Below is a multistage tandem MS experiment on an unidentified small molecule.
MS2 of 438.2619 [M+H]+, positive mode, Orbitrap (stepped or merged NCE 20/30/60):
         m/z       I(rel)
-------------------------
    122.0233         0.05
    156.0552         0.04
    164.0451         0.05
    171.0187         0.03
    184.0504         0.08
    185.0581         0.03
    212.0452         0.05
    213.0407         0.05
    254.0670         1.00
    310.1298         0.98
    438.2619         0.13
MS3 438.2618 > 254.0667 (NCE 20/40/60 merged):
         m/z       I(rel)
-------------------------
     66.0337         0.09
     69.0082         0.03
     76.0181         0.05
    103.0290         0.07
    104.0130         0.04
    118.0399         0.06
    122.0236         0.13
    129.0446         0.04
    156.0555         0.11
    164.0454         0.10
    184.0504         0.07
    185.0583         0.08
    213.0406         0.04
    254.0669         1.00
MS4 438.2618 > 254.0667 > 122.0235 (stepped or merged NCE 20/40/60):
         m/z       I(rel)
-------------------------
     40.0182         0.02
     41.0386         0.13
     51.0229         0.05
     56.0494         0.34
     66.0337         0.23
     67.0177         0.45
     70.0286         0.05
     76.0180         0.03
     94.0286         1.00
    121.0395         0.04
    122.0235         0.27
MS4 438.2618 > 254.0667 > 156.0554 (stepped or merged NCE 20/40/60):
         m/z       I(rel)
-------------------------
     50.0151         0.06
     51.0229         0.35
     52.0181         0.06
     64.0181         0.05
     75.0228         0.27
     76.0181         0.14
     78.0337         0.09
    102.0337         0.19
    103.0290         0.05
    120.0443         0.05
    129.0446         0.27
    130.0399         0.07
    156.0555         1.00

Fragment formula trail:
C23H32N7O2+ -(C11H24N2)-> C12H8N5O2+ -(C3H2N2O2)-> C9H6N3+
{"formula": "C23H31N7O2", "class": "Pyrazolylpyridines", "smiles": "c1(C(=O)N2CCN(CCC)CC2)cnn(-c2cc(-c3nc(C(C)(C)C)no3)ccn2)c1C"}
